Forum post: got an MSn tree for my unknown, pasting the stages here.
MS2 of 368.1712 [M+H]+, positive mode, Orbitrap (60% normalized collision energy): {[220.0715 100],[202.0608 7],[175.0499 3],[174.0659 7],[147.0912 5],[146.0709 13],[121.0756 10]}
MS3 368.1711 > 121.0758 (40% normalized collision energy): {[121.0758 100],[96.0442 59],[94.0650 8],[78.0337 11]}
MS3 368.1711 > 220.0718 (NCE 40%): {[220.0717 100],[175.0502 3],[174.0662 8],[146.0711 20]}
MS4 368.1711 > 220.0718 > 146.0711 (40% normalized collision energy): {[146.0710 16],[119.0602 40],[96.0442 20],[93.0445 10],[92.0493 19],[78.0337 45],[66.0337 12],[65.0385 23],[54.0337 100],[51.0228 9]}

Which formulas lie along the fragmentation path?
C19H22N5O3+ -(C12H13N3O3)-> C7H9N2+
C19H22N5O3+ -(C9H12N2)-> C10H10N3O3+ -(C2H2O3)-> C8H8N3+
Formula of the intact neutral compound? C19H21N5O3. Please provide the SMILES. CCOC(=O)c1c(C)oc2ncnc(N3CCN(c4ccccn4)CC3)c12. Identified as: ETHYL 6-METHYL-4-[4-(PYRIDIN-2-YL)PIPERAZIN-1-YL]FURO[2,3-D]PYRIMIDINE-5-CARBOXYLATE.
